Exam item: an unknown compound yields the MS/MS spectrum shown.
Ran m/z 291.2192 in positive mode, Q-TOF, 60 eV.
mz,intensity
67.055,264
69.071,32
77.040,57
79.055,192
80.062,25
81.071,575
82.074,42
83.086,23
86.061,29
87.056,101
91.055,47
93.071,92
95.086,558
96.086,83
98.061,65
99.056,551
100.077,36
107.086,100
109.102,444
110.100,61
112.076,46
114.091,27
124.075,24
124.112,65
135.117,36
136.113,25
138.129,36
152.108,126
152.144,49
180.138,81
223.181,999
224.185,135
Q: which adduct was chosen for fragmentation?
[M+H]+
Based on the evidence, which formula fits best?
C16H26N4O
Name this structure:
N-[2-(1H-imidazol-1-yl)ethyl]-3-azaspiro[5.5]undecane-3-carboxamide
Predicted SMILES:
O=C(NCCn1ccnc1)N1CCC2(CCCCC2)CC1
